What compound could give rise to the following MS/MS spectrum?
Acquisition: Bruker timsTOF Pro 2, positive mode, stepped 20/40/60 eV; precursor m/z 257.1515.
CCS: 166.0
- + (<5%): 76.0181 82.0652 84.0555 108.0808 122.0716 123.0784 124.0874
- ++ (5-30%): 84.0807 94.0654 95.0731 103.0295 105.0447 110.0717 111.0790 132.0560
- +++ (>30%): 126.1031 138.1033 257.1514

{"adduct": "[M+H]+", "formula": "C13H16N6", "groups": "nitrile; pyridine", "smiles": "CC(C)c1nnc(CNc2ccc(C#N)cn2)n1C"}
